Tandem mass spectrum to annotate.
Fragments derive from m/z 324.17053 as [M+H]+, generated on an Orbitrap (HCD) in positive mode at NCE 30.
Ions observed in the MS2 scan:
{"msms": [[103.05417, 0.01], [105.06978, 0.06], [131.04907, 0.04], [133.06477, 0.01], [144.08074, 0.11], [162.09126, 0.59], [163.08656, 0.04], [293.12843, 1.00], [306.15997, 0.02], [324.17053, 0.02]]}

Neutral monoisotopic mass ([M+H]+): 324.17053 - 1.0073 = 323.1633 Da
Accurate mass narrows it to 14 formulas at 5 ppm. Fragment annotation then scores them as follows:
C19H21N3O2 -0.4 ppm, 100%
C9H19F2N9O2 +0.9 ppm, 95%
C12H21N9S -2.5 ppm, 63%
C19H21N3O2 is favoured by the fragmentation data (-0.4 ppm; RDBE 11).
Key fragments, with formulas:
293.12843 C18H17N2O2+, loss of methylamine (CH5N)
163.08656 C9H11N2O+, loss of C10H11NO
162.09126 C10H12NO+, loss of C9H10N2O
144.08074 C10H10N+, loss of C9H12N2O2
131.04907 C9H7O+, loss of C10H15N3O
105.06978 C8H9+, loss of C11H13N3O2
These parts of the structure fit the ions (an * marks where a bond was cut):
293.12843 *CCc1ccccc1C(=O)Nc1ccc2c(c1)CCC(=O)N2
163.08656 *Nc1ccc2c(c1)CCC(=O)N2
162.09126 *C(=O)c1ccccc1CCNC
131.04907 *CCc1ccccc1C(*)=O
The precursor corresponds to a C19H21N3O2 species with structure CNCCc1ccccc1C(=O)Nc1ccc2c(c1)CCC(=O)N2.
